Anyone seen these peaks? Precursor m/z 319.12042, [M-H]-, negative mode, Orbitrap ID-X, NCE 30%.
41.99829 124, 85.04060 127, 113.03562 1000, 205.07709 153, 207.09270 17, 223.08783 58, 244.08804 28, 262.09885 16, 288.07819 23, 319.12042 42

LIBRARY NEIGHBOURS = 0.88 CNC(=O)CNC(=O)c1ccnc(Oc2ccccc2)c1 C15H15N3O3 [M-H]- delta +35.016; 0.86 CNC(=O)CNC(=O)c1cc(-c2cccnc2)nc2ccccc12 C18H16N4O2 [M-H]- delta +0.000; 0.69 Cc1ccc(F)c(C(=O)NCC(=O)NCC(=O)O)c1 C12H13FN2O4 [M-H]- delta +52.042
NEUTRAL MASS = 320.1273
CANDIDATE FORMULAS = C18H16N4O2 (+1.2 ppm), C12H22Cl2N6 (-1.9 ppm), C10H20N6O4S (+3.2 ppm), C8H22F2N6OS2 (+3.9 ppm), C16H21N2O3P (-4.0 ppm); 26 CHNOPSFCl formulas within 5 ppm
FORMULA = C18H16N4O2
RDBE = 13
SMILES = CNC(=O)CNC(=O)c1cc(-c2ccccn2)nc2ccccc12
